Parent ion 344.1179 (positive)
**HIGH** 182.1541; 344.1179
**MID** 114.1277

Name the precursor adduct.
[M+H]+
What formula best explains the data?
C17H23Cl2NO2
Exercise: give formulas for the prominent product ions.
182.1541 C11H20NO+; 114.1277 C7H16N+
What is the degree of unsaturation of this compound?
6
Structure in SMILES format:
CC1CC(C)CN(C(=O)CCCOc2ccc(Cl)cc2Cl)C1
Which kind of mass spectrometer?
Orbitrap ID-X
Which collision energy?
NCE 20
